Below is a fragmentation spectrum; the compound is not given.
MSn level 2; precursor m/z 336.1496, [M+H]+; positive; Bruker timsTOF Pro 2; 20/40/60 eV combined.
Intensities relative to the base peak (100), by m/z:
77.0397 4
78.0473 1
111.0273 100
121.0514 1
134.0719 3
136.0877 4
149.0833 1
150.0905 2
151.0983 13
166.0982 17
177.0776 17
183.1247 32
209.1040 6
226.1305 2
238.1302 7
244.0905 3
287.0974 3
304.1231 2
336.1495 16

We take [M+H]+, so the intact neutral weighs 336.1496 - 1.0073 = 335.1423 Da.
Elemental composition C15H21N5O2S (+2.2 ppm, RDBE 8), picked from 48 formulas within 10 ppm.
Top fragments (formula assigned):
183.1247 C8H15N4O+, loss of C7H7NOS
177.0776 C8H9N4O+, loss of C7H13NOS
166.0982 C8H12N3O+, loss of C7H10N2OS
151.0983 C7H11N4+, loss of C8H11NO2S
111.0273 C6H7S+, loss of C9H15N5O2
Fragment-to-structure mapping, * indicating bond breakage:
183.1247 *NC1CCCn2nc(COC)nc21
177.0776 *Cc1nc2n(n1)CCCC2NC(*)=O
166.0982 *C1CCCn2nc(COC)nc21
151.0983 *Cc1nc2n(n1)CCCC2N*
We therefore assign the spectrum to c1(CNC(=O)NC2CCCn3nc(COC)nc32)sccc1C, a compound of formula C15H21N5O2S.
